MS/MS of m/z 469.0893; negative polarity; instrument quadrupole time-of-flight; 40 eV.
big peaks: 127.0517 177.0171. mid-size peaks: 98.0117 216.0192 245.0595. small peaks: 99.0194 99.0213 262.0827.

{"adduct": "[M+HCOO]-", "candidate_formulas": "C12H18F2N8O3S2 (-0.1 ppm), C19H21FN2O4S2 (-3.7 ppm), C20H25O4PS2 (-4.9 ppm), C10H22Cl2N6O8 (+8.2 ppm); 276 CHNOPSFCl formulas within 10 ppm", "formula": "C19H21FN2O4S2", "precursor_ion": "C20H22FN2O6S2-", "smiles": "CCN(CC(=O)NC1CCS(=O)(=O)C1)C(=O)c1ccc(-c2ccc(F)cc2)s1"}
